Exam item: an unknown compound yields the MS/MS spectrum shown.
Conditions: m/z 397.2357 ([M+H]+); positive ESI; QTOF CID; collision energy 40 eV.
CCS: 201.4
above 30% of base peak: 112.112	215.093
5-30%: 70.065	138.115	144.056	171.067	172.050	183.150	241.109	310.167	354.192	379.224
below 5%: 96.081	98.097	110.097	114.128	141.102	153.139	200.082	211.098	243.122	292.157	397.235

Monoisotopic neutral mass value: 396.2274
Can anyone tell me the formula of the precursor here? C21H29N6O2+
Peak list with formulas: 215.093 C11H11N4O+, 144.056 C8H6N3+, 112.112 C7H14N+
m/z 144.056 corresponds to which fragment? C8H6N3+
Which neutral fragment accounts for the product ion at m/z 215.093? C10H18N2O
Formula: C21H28N6O2
What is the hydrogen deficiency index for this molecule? 11
What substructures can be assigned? amide; lactam; tertiary amine; pyridine; piperazine; pyrazole
Report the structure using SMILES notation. CC(C)N1CCCC(N2CCN(C(=O)c3cc(-n4cccn4)ccn3)CC2)C1=O
